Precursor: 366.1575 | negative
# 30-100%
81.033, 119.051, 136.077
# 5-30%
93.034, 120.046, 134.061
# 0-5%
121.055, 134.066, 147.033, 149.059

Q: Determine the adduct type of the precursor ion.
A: [M-H]-
Q: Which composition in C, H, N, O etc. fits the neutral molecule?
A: C19H21N5O3
Q: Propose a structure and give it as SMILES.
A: c1ccc(Cn2ccc(NC(=O)NC(C)(CO)c3cccc(O)c3)n2)nc1
Q: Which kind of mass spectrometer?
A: Bruker timsTOF Pro 2
Q: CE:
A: 60 eV
Q: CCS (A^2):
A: 186.7
